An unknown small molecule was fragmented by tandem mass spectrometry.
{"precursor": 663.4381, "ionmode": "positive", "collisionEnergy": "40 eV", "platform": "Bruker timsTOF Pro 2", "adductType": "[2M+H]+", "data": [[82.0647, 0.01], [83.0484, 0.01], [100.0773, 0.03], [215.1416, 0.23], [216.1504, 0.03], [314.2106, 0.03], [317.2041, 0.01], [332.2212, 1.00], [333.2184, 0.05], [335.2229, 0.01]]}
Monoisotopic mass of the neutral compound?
331.2147
Which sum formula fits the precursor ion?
C40H59N2O6+
Main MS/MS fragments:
332.2212 C20H30NO3+; 216.1504 C15H20O+; 215.1416 C15H19O+
Which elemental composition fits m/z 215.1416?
C15H19O+
What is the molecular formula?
C20H29NO3
Unsaturation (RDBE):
7
What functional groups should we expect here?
amide; alcohol; benzene ring
Any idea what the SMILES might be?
c1cc(C(=O)NCC2(O)CCOC2)cc2c1C(C)(C)CCC2(C)C
